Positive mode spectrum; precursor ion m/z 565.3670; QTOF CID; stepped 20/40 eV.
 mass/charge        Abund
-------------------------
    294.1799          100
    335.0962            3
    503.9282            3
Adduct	[2M+Na]+
Neutral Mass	271.1896
Formula	C13H25N3O3
Precursor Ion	C26H50N6NaO6+
